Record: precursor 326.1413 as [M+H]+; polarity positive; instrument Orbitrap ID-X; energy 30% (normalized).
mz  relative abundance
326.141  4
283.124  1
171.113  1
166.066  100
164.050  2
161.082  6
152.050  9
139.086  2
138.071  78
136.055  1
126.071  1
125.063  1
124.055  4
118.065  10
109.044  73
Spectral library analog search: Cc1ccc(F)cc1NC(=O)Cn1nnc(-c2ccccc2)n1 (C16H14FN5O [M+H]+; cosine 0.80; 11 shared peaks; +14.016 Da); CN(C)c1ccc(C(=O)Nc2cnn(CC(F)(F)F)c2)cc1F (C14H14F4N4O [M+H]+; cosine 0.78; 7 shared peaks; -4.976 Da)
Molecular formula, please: C17H16FN5O
Proposed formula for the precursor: C17H17FN5O+
Assign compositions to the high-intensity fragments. 166.066 C9H9FNO+; 138.071 C8H9FN+; 109.044 C7H6F+
Annotation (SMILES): Cc1ccc(-c2nnn(CC(=O)N(C)c3ccc(F)cc3)n2)cc1
